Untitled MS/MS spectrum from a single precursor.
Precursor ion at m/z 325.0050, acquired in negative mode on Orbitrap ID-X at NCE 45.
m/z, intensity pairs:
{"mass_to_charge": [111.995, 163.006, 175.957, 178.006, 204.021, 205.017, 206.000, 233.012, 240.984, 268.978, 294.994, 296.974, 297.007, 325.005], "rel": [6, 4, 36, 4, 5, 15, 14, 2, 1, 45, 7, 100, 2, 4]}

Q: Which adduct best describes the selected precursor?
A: [M-H]-
Q: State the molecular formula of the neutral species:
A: C13H11ClN2O4S
Q: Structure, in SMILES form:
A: O=S(=O)(Nc1ccc2c(c1)OCCO2)c1ccc(Cl)nc1
